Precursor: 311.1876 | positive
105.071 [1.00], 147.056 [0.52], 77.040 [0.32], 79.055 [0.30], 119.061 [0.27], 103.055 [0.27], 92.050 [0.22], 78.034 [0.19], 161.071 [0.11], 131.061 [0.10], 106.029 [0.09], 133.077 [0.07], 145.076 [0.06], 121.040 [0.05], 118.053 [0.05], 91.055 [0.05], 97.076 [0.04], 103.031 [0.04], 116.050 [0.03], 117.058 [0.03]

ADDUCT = [M+H]+
NEUTRAL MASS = 310.1794
FORMULA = C18H22N4O
SMILES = NC(=O)c1cccnc1N1CCN(CCc2ccccc2)CC1
INSTRUMENT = Bruker timsTOF Pro 2
COLLISION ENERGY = 60 eV
CCS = 172.7
